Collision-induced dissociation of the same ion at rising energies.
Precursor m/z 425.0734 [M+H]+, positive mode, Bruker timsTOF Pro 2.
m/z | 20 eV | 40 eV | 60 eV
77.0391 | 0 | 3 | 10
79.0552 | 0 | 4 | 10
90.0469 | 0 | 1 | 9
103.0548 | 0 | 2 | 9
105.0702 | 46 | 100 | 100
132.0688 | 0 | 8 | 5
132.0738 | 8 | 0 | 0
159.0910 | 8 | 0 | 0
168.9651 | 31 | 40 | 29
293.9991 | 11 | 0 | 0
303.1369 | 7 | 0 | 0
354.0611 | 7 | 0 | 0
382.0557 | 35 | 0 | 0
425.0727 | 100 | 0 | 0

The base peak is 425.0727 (C19H18BrN6O+) when the collision energy is low and 105.0702 (C8H9+) when it is high.
- Peak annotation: 168.9651 C7H6Br+, 105.0702 C8H9+
- Based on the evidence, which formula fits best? C19H17BrN6O
- Annotation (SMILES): Cc1ccc(Cc2nnn(Cc3nc(Cc4cccc(Br)c4)no3)n2)cc1
- Record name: 2-({3-[(3-bromophenyl)methyl]-1,2,4-oxadiazol-5-yl}methyl)-5-[(4-methylphenyl)methyl]-2H-1,2,3,4-tetrazole
